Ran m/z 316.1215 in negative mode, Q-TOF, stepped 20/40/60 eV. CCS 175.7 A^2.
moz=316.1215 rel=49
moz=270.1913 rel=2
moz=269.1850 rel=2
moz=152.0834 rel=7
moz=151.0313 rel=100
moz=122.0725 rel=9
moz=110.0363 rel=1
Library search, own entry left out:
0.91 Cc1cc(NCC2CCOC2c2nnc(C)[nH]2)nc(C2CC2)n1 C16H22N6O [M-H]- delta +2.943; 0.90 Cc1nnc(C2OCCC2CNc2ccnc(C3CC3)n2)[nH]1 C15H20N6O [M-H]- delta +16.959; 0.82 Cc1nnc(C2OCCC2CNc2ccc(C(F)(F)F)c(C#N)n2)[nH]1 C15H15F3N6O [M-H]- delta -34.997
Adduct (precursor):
[M-H]-
Monoisotopic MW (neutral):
317.1288
Formulas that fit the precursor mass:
C15H16FN5O2 (-0.1 ppm), C16H20N3O2P (-1.7 ppm), C10H25ClN3O4P (+5.2 ppm), C8H21F2N7S2 (+6.3 ppm), C9H23N3O7S (+9.8 ppm); 40 CHNOPSFCl formulas within 10 ppm
MolecularFormula:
C15H16FN5O2
Identify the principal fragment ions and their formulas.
152.0834 C7H10N3O-; 151.0313 C7H4FN2O-; 122.0725 C6H8N3-
What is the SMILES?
Cc1nnc(C2OCCC2CNc2nc3cccc(F)c3o2)[nH]1
